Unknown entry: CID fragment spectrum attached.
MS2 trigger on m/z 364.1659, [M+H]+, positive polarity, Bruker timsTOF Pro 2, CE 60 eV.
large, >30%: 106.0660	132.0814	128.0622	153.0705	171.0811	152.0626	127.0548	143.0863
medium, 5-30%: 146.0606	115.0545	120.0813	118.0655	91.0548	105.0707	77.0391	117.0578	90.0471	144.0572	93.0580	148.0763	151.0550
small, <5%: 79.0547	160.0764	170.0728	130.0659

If [M+H]+ is correct, the neutral compound is 364.1659 - 1.0073 = 363.1586 Da.
Of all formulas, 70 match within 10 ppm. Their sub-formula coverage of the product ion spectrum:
C21H21N3O3 +0.9 ppm, 100%
C14H21N9OS -1.0 ppm, 100%
C18H22FN3O4 -2.2 ppm, 100%
C16H22ClN7O +3.3 ppm, 100%
C19H26NO4P -3.6 ppm, 100%
Fragment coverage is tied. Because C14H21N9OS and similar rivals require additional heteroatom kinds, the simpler C21H21N3O3 is chosen (+0.9 ppm; RDBE 13).
Reading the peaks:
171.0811 C12H11O+, loss of C9H11N3O2
153.0705 C12H9+, loss of C9H13N3O3
152.0626 C12H8+, loss of C9H14N3O3
146.0606 C9H8NO+, loss of C12H14N2O2
143.0863 C11H11+, loss of C10H11N3O3
132.0814 C9H10N+, loss of C12H12N2O3
128.0622 C10H8+, loss of C11H14N3O3
127.0548 C10H7+, loss of C11H15N3O3
106.0660 C7H8N+, loss of C14H14N2O3
Portions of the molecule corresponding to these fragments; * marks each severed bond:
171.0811 *C(C)Oc1cccc2ccccc12
146.0606 *c1ccc(NC(=O)C(*)C)cc1
128.0622 *c1cccc2ccccc12
127.0548 *c1cccc2ccccc12
Structure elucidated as CC(Oc1cccc2ccccc12)C(=O)Nc1ccc(CNC(N)=O)cc1; its formula is C21H21N3O3.
